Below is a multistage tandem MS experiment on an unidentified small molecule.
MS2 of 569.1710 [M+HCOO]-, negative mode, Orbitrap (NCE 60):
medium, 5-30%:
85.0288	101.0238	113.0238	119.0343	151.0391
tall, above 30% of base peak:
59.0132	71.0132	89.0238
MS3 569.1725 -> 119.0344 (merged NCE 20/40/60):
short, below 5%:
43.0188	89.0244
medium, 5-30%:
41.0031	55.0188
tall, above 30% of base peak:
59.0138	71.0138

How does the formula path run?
C22H33O17- -(C18H26O13)-> C4H7O4-
{"formula": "C21H32O15", "name": "Rehmannioside A", "smiles": "OCC1OC(OCC2OC(OC3OC=CC4C(O)C5OC5(CO)C34)C(O)C(O)C2O)C(O)C(O)C1O", "reported_from": "Rehmannia glutinosa"}
